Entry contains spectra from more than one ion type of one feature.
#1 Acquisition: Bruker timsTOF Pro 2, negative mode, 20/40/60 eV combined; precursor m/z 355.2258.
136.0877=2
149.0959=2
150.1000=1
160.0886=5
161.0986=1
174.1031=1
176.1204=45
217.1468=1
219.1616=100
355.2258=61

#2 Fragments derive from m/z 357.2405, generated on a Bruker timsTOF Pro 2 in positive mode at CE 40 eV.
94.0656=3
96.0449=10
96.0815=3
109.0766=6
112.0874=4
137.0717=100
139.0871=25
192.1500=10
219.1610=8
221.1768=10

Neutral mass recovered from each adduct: 356.2331 from 355.2258 as [M-H]-, 356.2332 from 357.2405 as [M+H]+.
Q: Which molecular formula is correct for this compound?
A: C19H28N6O
Q: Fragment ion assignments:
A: from the [M+H]+ precursor, 221.1768 C12H21N4+, 219.1610 C12H19N4+, 192.1500 C11H18N3+, 139.0871 C7H11N2O+, 137.0717 C7H9N2O+
Q: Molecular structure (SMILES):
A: COc1ncc(CN2CC(c3nc(C(C)C)n[nH]3)C(C3CC3)C2)c(C)n1
